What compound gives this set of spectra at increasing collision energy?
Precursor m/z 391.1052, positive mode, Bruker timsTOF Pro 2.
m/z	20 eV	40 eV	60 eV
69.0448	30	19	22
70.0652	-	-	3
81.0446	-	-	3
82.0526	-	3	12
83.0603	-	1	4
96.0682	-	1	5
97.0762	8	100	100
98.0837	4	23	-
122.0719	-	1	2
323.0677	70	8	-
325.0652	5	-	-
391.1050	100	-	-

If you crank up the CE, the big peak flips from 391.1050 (C15H18F3N4O3S+) to 97.0762 (C5H9N2+).
1. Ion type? [M+H]+
2. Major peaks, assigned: 323.0677 C12H14F3N2O3S+, 98.0837 C5H10N2+, 97.0762 C5H9N2+, 82.0526 C4H6N2+, 69.0448 C3H5N2+
3. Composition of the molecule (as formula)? C15H17F3N4O3S
4. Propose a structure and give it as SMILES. CN1CCN(S(=O)(=O)c2ccccc2OC(F)(F)F)CC1c1ncc[nH]1
